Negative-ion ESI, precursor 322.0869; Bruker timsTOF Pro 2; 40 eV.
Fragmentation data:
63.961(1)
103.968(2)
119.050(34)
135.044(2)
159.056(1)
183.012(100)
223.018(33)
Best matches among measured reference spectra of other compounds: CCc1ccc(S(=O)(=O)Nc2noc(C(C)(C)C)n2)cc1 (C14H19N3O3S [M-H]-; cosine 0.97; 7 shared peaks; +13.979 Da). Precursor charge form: [M-H]-. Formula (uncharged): C14H17N3O4S. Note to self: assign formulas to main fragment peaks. 183.012 C8H7O3S-, 119.050 C8H7O-. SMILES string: CC(C)(C)c1nc(NS(=O)(=O)c2ccc3c(c2)CCO3)no1.
